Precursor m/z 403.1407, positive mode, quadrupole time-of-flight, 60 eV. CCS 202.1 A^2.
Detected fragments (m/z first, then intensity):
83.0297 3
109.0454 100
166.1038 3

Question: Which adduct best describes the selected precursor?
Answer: [M+H]+
Question: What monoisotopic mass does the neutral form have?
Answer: 402.1326
Question: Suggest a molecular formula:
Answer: C20H20F2N4OS
Question: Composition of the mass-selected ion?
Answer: C20H21F2N4OS+
Question: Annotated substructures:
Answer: amide, tertiary amine, benzene ring, aryl fluoride
Question: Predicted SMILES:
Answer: Fc1ccc(CNC(=O)c2nnc(CN(CC)Cc3cccc(F)c3)s2)cc1
